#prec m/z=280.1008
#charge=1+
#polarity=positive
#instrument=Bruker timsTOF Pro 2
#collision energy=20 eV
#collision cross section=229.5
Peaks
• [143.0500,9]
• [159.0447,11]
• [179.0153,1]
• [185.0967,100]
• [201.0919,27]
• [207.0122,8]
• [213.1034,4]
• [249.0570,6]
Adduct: [M+H]+
Formula: C14H17NO3S
Smiles: CCCOc1ccc2cc(S(=O)(=O)NC)ccc2c1
